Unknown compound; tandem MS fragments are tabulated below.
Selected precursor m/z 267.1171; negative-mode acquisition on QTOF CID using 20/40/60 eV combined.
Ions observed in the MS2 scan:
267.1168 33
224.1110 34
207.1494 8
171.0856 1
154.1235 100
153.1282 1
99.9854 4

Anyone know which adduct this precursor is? [M-H]-. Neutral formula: C13H20N2O2S. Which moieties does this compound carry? amide; thiazole. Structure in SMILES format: CC(C)(C)C1CC(C(=O)NCc2csc(=O)[nH]2)C1.
